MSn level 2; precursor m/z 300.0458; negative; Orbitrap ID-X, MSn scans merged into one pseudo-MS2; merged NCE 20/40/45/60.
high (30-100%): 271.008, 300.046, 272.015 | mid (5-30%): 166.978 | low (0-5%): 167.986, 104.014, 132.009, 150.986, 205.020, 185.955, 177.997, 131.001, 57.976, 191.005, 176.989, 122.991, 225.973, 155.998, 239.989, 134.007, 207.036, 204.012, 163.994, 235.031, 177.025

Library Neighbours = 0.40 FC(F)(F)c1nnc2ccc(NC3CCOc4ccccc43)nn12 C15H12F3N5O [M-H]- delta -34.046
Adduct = [M-H]-
Neutral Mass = 301.0539
Formula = C13H16ClNO3S
Neutral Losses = C2H4 (ethylene) to 272.015
Rdbe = 6
Smiles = CCOc1cc(C(=S)N2CCOCC2)cc(Cl)c1O
Name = 2-chloro-6-ethoxy-4-(4-morpholinylcarbothioyl)phenol
